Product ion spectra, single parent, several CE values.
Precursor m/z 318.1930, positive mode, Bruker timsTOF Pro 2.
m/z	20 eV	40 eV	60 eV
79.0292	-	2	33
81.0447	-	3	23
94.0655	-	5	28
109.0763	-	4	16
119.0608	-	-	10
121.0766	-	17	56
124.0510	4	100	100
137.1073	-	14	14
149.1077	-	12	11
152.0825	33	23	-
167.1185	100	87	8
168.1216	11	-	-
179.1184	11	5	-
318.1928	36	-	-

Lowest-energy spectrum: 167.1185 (C9H15N2O+) on top. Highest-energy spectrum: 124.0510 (C5H6N3O+) on top.
adduct	[M+H]+
fragments	179.1184 C10H15N2O+, 167.1185 C9H15N2O+, 152.0825 C7H10N3O+, 149.1077 C9H13N2+, 137.1073 C8H13N2+, 124.0510 C5H6N3O+, 121.0766 C7H9N2+, 109.0763 C6H9N2+
formula	C16H23N5O2
smiles	CCOc1cc(NCC2CCOC2c2ccnn2CC)ncn1
